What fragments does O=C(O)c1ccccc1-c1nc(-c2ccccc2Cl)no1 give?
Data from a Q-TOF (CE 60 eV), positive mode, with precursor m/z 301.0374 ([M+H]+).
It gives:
75.023 : 76%
76.031 : 70%
90.034 : 72%
93.034 : 100%
102.034 : 89%
104.026 : 64%
111.000 : 81%
121.028 : 78%
